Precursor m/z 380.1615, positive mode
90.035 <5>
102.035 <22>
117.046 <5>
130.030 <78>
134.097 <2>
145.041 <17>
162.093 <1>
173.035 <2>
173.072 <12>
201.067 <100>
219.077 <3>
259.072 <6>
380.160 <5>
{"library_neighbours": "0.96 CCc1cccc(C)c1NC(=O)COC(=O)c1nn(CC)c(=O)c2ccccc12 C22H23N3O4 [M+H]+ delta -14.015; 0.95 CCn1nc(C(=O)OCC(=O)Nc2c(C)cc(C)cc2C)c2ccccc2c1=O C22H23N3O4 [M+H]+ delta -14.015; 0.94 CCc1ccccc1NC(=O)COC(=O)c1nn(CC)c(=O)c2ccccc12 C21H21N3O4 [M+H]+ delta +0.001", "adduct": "[M+H]+", "neutral_mass": "379.1532", "candidate_formulas": "C21H21N3O4 (+2.7 ppm), C15H30N3O2PS2 (+6.6 ppm), C11H22ClF4N7O (+8.4 ppm); 90 CHNOPSFCl formulas within 10 ppm", "formula": "C21H21N3O4", "precursor_ion": "C21H22N3O4+", "smiles": "c1(C(=O)OCC(=O)Nc2cc(C)ccc2C)nn(CC)c(=O)c2ccccc12", "instrument": "Bruker timsTOF Pro 2", "collision_energy": "stepped 20/40/60 eV", "ccs": "191.3"}
